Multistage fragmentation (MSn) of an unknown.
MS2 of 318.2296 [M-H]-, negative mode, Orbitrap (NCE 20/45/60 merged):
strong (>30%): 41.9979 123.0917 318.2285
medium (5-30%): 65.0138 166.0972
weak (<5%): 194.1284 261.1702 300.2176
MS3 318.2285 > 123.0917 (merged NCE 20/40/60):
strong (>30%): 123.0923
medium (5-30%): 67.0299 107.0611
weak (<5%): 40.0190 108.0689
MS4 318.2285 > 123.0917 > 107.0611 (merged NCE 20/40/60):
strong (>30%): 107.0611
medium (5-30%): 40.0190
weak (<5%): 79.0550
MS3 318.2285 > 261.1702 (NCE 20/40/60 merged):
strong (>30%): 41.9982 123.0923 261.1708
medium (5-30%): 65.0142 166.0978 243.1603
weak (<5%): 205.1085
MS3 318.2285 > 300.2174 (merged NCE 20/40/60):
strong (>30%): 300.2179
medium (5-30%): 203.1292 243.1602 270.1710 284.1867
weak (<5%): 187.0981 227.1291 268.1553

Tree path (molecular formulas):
C17H28N5O- -(C3H7N)-> C14H21N4O-
C17H28N5O- -(H2O)-> C17H26N5-
Q: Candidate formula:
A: C17H29N5O
Q: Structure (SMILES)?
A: CC1(C)CC(=NNC(=O)c2cc(C(C)(C)C)[nH]n2)CC(C)(C)N1
